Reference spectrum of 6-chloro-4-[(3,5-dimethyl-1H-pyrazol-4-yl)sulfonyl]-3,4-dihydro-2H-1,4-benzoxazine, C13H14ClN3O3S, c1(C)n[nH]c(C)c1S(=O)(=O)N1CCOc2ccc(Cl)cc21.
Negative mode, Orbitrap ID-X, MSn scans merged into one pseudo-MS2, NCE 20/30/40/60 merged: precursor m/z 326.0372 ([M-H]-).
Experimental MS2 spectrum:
55.0187	31
79.9573	66	O3S-
94.0536	999	C5H6N2-
95.0615	26	C5H7N2-
110.0486	143
158.0154	927
159.0233	24	C5H7N2O2S-
173.0028	63
326.0367	467	C13H13ClN3O3S-
